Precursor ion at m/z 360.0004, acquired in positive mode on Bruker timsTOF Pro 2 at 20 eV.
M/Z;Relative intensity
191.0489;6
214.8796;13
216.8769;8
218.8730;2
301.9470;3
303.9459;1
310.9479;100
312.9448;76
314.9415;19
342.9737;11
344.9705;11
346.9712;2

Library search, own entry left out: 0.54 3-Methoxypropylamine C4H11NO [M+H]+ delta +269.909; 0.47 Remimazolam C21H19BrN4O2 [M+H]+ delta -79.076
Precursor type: [M+NH4]+
Deduce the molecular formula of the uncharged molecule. C10H12Cl2N2O3S2
Deduced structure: COCCN(CCC#N)S(=O)(=O)c1cc(Cl)sc1Cl
